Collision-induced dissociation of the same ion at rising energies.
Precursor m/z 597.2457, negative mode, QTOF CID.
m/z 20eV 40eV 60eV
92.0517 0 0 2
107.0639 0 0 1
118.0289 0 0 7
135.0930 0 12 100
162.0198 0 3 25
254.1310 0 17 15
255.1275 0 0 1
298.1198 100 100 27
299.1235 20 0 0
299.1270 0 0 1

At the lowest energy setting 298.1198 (C16H16N3O3-) is the base peak; at the highest, 135.0930 (C8H11N2-) is.
1. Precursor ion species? [2M-H]-
2. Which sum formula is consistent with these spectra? C16H17N3O3
3. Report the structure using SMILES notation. Cc1ncc(C(=O)Nc2cccc(C(=O)O)c2)c(C(C)C)n1
